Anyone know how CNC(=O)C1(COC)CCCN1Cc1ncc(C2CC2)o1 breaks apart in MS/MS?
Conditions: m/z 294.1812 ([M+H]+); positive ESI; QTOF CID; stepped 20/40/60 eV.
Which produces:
82.066 (12, C5H8N+), 114.092 (73, C6H12NO+), 122.061 (71, C7H8NO+), 185.129 (38, C9H17N2O2+), 235.145 (100, C13H19N2O2+), 262.156 (16, C14H20N3O2+), 294.182 (29, C15H24N3O3+)
